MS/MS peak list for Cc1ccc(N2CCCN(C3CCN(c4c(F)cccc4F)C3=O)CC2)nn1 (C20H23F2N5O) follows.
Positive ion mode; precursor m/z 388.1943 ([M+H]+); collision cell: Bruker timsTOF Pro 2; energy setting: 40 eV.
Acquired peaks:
big peaks [above 30% of base peak]: 150.1034 | mid-size peaks [5-30%]: 122.0721 / 136.0877 / 142.0470 [C7H6F2N+] / 176.1190 / 225.1207 [C12H15F2N2+] / 251.0999 [C13H13F2N2O+] / 253.1154 [C13H15F2N2O+] / 388.1950 [C20H24F2N5O+] | small peaks [below 5%]: 138.1034 / 148.0879 / 225.0841 [C11H11F2N2O+]
